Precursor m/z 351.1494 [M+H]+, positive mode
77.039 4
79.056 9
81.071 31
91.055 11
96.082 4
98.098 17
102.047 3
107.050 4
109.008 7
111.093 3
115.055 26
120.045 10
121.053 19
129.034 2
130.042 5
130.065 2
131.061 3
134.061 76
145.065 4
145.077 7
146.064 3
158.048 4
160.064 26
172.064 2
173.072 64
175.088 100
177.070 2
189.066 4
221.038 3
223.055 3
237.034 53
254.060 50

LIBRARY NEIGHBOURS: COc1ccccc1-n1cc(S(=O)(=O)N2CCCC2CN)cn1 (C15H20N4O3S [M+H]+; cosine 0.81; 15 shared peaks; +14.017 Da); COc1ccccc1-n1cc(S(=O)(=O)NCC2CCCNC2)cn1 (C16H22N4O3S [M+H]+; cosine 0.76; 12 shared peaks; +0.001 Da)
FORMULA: C16H22N4O3S
FRAGMENTS: 254.060 C10H12N3O3S+, 237.034 C10H9N2O3S+, 175.088 C10H11N2O+, 173.072 C10H9N2O+, 160.064 C9H8N2O+, 98.098 C6H12N+, 91.055 C7H7+, 81.071 C6H9+
GROUPS: methoxy, primary amine, sulfonamide, benzene ring, pyrazole
SMILES: COc1ccccc1-n1cc(S(=O)(=O)NC2CCCC2CN)cn1
INSTRUMENT: Bruker timsTOF Pro 2
COLLISION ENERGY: 40 eV
CCS: 189.4
